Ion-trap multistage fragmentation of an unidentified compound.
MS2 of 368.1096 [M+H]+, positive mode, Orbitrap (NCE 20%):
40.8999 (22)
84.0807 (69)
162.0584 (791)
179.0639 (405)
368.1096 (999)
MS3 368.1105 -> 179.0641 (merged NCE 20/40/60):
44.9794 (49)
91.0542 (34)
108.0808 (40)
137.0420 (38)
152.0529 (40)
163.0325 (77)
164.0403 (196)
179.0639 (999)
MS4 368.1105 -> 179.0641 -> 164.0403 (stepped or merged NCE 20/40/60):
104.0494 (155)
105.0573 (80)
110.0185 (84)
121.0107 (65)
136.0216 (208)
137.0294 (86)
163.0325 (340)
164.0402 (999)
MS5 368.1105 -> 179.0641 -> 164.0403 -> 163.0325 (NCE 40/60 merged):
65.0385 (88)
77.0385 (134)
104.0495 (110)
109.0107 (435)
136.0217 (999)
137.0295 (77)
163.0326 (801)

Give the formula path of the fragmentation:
C16H22N3O3S2+ -(C7H11NO3S)-> C9H11N2S+ -(CH3)-> C8H8N2S+ -(H)-> C8H7N2S+
formula	C16H21N3O3S2
smiles	C1CCCC(C(=O)Nc2nc3cc(C)cc(C)c3s2)N1S(C)(=O)=O
